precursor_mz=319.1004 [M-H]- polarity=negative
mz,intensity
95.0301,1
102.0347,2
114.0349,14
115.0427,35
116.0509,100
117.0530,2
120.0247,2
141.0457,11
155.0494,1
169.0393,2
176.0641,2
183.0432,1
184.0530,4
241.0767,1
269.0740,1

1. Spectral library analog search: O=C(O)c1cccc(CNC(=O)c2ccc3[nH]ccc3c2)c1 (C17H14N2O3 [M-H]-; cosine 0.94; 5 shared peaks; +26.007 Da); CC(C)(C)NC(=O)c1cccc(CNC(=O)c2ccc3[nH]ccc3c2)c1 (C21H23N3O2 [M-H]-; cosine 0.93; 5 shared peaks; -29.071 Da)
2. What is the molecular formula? C18H13FN4O
3. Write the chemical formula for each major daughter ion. 141.0457 C9H5N2-, 116.0509 C8H6N-, 114.0349 C8H4N-
4. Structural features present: amide; benzene ring; indole; pyrazole; aryl fluoride
5. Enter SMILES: O=C(Nc1c[nH]nc1-c1ccccc1F)c1ccc2[nH]ccc2c1
6. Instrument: Bruker timsTOF Pro 2
7. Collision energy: 60 eV
